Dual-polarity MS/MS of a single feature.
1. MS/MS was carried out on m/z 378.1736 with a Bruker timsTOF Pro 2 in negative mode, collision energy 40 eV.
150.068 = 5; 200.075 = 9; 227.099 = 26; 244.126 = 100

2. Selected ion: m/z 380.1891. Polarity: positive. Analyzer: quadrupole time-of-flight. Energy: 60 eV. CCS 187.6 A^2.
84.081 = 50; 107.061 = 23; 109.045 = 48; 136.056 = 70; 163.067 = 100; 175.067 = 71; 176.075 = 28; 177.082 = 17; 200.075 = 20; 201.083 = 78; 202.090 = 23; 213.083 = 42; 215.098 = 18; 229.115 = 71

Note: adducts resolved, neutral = 379.1809 from 378.1736 as [M-H]-, 379.1818 from 380.1891 as [M+H]+.
formula	C21H22FN5O
fragments	from the [M+H]+ precursor, 229.115 C14H14FN2+, 201.083 C12H10FN2+, 175.067 C10H8FN2+, 163.067 C9H8FN2+, 84.081 C5H10N+
smiles	O=C(CCc1cncnc1)N1CCCCC1c1ncc(-c2cccc(F)c2)[nH]1
name	1-{2-[4-(3-fluorophenyl)-1H-imidazol-2-yl]piperidin-1-yl}-3-(pyrimidin-5-yl)propan-1-one
